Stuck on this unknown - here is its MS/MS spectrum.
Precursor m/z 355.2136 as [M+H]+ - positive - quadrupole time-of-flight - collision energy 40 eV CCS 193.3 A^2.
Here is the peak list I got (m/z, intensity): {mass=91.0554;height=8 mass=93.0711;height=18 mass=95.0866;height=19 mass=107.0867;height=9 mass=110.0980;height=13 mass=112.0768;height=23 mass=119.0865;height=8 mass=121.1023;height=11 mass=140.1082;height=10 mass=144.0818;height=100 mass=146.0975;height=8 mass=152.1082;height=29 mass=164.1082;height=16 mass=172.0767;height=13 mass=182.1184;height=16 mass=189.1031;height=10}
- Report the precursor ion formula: C20H27N4O2+
- Product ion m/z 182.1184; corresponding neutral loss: C10H11N3
- Based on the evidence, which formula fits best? C20H26N4O2
- Annotated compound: 2-(5-methyl-1-phenyl-1H-1,2,3-triazol-4-yl)-1-{1-methyl-8-oxa-2-azaspiro[4.5]decan-2-yl}ethan-1-one
- Propose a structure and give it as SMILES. n1(-c2ccccc2)nnc(CC(=O)N2CCC3(CCOCC3)C2C)c1C
